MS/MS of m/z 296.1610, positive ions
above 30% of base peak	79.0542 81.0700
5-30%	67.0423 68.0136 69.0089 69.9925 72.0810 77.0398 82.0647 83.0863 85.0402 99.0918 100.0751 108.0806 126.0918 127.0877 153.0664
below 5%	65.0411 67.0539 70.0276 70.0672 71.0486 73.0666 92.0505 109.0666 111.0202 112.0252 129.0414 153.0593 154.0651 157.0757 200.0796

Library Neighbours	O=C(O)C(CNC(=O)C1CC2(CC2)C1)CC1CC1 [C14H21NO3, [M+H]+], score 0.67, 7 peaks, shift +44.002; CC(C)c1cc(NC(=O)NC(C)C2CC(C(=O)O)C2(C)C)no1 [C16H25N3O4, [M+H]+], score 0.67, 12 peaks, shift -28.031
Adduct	[M+H]+
Neutral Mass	295.1532
Candidate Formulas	C14H21N3O4 (+1.8 ppm), C9H22ClN7O2 (+4.7 ppm), C12H26FN3S2 (-5.1 ppm), C13H24F2NO2P (+8.3 ppm); 19 CHNOPSFCl formulas within 10 ppm
Formula	C14H21N3O4
Precursor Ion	C14H22N3O4+
Fragments	127.0877 C6H11N2O+; 82.0647 C5H8N+; 81.0700 C6H9+; 79.0542 C6H7+; 72.0810 C4H10N+
Rdbe	6
Groups	carboxylic acid; urea
Smiles	CC(C)c1cc(NC(=O)NC2CCC(C(=O)O)CC2)no1
Name	4-({[5-(propan-2-yl)-1,2-oxazol-3-yl]carbamoyl}amino)cyclohexane-1-carboxylic acid
Instrument	Bruker timsTOF Pro 2
Collision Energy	60 eV
Ccs	170.7
